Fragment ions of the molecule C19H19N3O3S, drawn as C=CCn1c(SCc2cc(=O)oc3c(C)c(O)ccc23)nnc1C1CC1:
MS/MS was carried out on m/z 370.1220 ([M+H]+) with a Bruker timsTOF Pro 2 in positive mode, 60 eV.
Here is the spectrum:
# m/z I
1 99.002 420
2 105.071 142
3 115.055 146
4 121.065 119
5 133.066 149
6 142.044 112
7 145.065 106
8 148.088 215
9 150.014 127
10 151.022 135
11 158.073 174
12 161.060 346
13 165.037 121
14 166.044 1000
15 180.059 133
16 193.032 103
Collision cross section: 180.2
